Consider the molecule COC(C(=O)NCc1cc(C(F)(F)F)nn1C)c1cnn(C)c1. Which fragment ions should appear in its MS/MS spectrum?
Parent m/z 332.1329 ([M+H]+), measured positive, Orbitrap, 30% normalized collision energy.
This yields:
strong (>30%): 95.0602 123.0551 158.0522 232.0992 252.1053 280.1004 312.1265
medium (5-30%): 81.0445 111.0550 131.0414 145.0569 163.0475 178.0588 200.0628 205.0885 223.0790 225.0945 243.0852 260.0941 300.1065
